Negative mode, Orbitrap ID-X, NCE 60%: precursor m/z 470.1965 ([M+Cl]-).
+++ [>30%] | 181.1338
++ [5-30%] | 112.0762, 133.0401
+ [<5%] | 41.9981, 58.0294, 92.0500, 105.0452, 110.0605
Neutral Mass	435.2270
Formula	C24H29N5O3
Fragments	181.1338 C10H17N2O-, 133.0401 C7H5N2O-, 112.0762 C6H10NO-
Groups	amide; urea; benzene ring; piperidine
Name	N3-(CYCLOPROPYLMETHYL)-N1-{4-[(PHENYLCARBAMOYL)AMINO]PHENYL}PIPERIDINE-1,3-DICARBOXAMIDE
Smiles	O=C(Nc1ccccc1)Nc1ccc(NC(=O)N2CCCC(C(=O)NCC3CC3)C2)cc1
